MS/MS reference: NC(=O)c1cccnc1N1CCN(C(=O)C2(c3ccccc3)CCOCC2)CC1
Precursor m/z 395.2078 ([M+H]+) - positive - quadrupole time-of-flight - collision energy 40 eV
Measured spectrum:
161.0970:1.000
131.0865:0.845
91.0554:0.644
143.0866:0.631
190.0987:0.432
117.0708:0.403
105.0708:0.370
103.0554:0.145
133.0655:0.109
128.0627:0.098
207.1248:0.096
135.0562:0.083
133.1020:0.070
83.0502:0.053
147.0559:0.052
115.0553:0.038
CCS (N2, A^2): 194.2
